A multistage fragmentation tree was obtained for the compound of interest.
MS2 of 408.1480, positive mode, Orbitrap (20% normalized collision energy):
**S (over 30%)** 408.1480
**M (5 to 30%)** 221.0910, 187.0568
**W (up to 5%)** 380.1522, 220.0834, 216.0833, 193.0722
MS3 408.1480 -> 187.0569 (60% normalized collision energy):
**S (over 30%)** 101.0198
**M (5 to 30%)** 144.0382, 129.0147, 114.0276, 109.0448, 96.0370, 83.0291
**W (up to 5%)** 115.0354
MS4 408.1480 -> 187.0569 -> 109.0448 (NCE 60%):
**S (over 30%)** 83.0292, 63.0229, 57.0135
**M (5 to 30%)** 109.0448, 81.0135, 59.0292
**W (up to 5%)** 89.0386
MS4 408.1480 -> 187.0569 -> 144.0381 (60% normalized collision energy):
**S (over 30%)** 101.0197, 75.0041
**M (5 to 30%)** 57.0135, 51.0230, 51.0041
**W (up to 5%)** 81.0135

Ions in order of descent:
C18H20F2N5O4+ -(C9H11N5O2)-> C9H9F2O2+ -(C2H3FO2)-> C7H6F+
C18H20F2N5O4+ -(C9H11N5O2)-> C9H9F2O2+ -(C2H3O)-> C7H6F2O+
1. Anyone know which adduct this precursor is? [M+H]+
2. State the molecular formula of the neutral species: C18H19F2N5O4
3. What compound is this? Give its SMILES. COc1cc(OC)c(F)c(COc2cnc(Nc3cnn(CCO)c3)nc2)c1F
